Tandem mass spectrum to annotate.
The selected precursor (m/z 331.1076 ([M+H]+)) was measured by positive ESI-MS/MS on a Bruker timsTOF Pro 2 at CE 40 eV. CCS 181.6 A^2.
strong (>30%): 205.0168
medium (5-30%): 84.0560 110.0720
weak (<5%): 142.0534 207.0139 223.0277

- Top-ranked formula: C15H15ClN6O
- Resolved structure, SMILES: CC(NC(=O)c1ccn(-c2ccccc2Cl)n1)c1nncn1C
